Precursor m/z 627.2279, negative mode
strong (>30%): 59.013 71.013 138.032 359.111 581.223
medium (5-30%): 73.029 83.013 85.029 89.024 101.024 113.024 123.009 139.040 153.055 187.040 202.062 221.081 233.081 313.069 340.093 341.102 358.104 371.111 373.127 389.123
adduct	[M+HCOO]-
formula	C28H38O13
precursor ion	C29H39O15-
fragments	581.223 C28H37O13-; 373.127 C20H21O7-; 359.111 C19H19O7-; 153.055 C8H9O3-; 138.032 C7H6O3-; 101.024 C4H5O3-; 71.013 C3H3O2-; 59.013 C2H3O2-
neutral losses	CH2O2 (formic acid from the adduct) to 581.223
smiles	COc1cc(C2c3c(cc(OC)c(O)c3OC)CC(COC3OC(CO)C(O)C(O)C3O)C2CO)cc(OC)c1O
instrument	Orbitrap ID-X
collision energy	NCE 15/20/60 merged
